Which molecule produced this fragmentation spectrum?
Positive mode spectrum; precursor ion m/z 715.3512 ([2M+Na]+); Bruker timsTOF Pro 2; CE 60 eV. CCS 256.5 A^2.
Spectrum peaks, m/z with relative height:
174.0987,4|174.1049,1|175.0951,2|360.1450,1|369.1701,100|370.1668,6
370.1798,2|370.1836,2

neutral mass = 346.1805
fragments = 369.1701 C18H23FN4NaO2+
formula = C18H23FN4O2
rdbe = 9
groups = methoxy, urea, benzene ring, piperidine, pyrazole, aryl fluoride
name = N-[1-(2-fluoro-6-methoxyphenyl)ethyl]-2-(1H-pyrazol-4-yl)piperidine-1-carboxamide
smiles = O(C)c1cccc(F)c1C(C)NC(=O)N1CCCCC1c1cn[nH]c1
